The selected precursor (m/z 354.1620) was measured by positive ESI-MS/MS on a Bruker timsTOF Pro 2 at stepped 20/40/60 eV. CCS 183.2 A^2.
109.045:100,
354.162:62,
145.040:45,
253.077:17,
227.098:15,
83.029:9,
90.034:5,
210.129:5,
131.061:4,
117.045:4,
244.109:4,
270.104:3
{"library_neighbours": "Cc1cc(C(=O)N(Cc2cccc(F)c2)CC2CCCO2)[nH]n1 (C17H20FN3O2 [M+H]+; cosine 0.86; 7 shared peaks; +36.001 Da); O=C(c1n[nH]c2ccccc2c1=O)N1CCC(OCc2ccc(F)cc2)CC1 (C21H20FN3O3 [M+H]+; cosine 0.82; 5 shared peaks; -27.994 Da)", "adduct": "[M+H]+", "neutral_mass": "353.1540", "candidate_formulas": "C20H20FN3O2 (+2.2 ppm), C13H17F2N9O (+6.5 ppm), C9H22F3N5O6 (+7.1 ppm); 55 CHNOPSFCl formulas within 10 ppm", "formula": "C20H20FN3O2", "rdbe": "12", "smiles": "O=C(c1n[nH]c2ccccc12)N(Cc1cccc(F)c1)CC1CCCO1"}
